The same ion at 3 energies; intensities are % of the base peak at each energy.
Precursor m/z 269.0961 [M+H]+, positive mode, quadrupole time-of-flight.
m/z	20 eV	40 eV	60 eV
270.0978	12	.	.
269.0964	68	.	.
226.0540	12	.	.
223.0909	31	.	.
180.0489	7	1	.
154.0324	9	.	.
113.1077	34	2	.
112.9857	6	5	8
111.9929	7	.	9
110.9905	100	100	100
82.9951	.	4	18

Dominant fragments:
226.0540 C10H12NO3S+; 223.0909 C11H15N2OS+; 113.1077 C6H13N2+; 110.9905 C5H3OS+; 82.9951 C4H3S+
Which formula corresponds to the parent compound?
C12H16N2O3S
SMILES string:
CC(C(=O)O)N1CCN(C(=O)c2cccs2)CC1
